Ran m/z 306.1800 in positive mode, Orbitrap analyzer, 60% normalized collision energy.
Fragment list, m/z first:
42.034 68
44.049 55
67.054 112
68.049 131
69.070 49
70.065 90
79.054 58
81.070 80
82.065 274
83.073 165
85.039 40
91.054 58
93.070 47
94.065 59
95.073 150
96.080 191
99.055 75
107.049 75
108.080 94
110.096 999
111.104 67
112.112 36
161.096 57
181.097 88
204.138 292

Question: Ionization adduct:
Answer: [M+H]+
Question: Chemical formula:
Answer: C16H23N3O3
Question: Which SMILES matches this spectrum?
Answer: CNC(=O)NC(=O)CN1CCC(COc2ccccc2)CC1
